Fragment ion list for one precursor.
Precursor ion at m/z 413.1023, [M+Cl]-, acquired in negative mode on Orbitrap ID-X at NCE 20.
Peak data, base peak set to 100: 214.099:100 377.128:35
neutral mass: 378.1328
precursor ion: C20H18ClN4O4-
fragments: 214.099 C12H12N3O-
formula: C20H18N4O4
rdbe: 14
groups: urea; benzene ring; pyrimidine
smiles: O=C(Nc1ccc2c(c1)OCO2)Nc1ccc2nc3n(c(=O)c2c1)CCCC3
name: 3-(2H-1,3-BENZODIOXOL-5-YL)-1-{11-OXO-6H,7H,8H,9H,11H-PYRIDO[2,1-B]QUINAZOLIN-2-YL}UREA
